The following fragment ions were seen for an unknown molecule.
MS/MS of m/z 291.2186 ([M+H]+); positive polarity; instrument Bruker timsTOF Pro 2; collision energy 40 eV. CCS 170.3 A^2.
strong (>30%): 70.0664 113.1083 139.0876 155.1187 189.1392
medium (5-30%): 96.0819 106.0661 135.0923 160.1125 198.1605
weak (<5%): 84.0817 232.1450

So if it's [M+H]+, the molecule itself is 291.2186 - 1.0073 = 290.2113 Da.
Even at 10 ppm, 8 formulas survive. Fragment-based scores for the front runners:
C13H27FN4O2 -1.7 ppm, 65%
C16H26N4O +2.3 ppm, 100%
C14H31N2O2P -3.4 ppm, 66%
C9H23FN10 +7.6 ppm, 82%
C13H30N4OS -9.3 ppm, 65%
Since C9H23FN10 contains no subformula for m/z 139.0876, and C16H26N4O yields C7H11N2O+, the latter is preferred.
Fragment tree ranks C16H26N4O first (+2.3 ppm, RDBE 6).
Going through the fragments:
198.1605 C10H20N3O+, loss of C6H7N
189.1392 C12H17N2+, loss of C4H10N2O
155.1187 C8H15N2O+, loss of C8H12N2
139.0876 C7H11N2O+, loss of C9H16N2
113.1083 C6H13N2+, loss of C10H14N2O
106.0661 C7H8N+, loss of C9H19N3O
70.0664 C4H8N+, loss of C12H19N3O
Bond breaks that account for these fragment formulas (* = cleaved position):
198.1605 *CN1CCC(NC(=O)NCCC)CC1
189.1392 *C1CCN(CCc2ccncc2)CC1
139.0876 *CN1CCC(NC(*)=O)CC1
113.1083 *CN1CCC(N*)CC1
Structure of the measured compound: 3-propyl-1-{1-[2-(pyridin-4-yl)ethyl]piperidin-4-yl}urea, C16H26N4O, CCCNC(=O)NC1CCN(CCc2ccncc2)CC1.
